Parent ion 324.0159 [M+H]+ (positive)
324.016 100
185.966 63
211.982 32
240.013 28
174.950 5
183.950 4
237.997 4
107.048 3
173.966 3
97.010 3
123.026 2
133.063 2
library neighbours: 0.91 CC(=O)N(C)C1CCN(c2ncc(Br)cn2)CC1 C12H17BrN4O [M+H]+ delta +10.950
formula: C13H14BrN3S
rdbe: 8
groups: piperidine; thiophene; pyrimidine; aryl bromide
smiles: Brc1cnc(N2CCC(c3ccsc3)CC2)nc1
instrument: Orbitrap ID-X
collision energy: NCE 20/45/60 merged
